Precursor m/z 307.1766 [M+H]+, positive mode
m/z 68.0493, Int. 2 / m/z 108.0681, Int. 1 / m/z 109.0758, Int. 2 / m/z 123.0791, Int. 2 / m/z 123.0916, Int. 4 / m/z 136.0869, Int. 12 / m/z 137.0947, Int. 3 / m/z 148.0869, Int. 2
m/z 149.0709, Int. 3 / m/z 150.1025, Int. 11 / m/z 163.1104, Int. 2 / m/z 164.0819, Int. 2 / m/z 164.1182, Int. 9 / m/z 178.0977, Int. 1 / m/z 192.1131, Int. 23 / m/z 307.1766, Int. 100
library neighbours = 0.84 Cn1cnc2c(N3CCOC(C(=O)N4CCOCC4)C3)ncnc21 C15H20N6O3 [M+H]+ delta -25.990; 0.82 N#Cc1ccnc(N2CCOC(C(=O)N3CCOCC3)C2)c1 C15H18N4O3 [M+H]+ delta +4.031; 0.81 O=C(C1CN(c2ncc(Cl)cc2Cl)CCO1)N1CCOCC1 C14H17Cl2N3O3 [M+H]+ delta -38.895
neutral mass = 306.1692
candidate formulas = C15H22N4O3 (+0.4 ppm), C9H23N8O2P (+3.8 ppm), C10H22F4N4O2 (+4.7 ppm), C13H27N2O4P (-5.0 ppm); 9 CHNOPSFCl formulas within 5 ppm
formula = C15H22N4O3
precursor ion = C15H23N4O3+
smiles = CCc1cc(N2CCOC(C(=O)N3CCOCC3)C2)ncn1
instrument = Orbitrap ID-X
collision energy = merged NCE 20/60
